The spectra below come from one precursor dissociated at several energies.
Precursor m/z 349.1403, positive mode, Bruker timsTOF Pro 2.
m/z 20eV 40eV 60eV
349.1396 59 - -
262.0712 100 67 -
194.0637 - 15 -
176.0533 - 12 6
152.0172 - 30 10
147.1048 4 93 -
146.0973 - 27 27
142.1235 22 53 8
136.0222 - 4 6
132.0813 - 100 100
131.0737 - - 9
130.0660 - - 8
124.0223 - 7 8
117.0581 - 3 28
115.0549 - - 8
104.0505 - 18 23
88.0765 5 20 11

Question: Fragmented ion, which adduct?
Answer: [M+H]+
Question: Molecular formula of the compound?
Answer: C15H22F2N2O3S
Question: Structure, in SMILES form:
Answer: CC(C)(CNc1ccccc1S(=O)(=O)C(F)F)N1CCOCC1
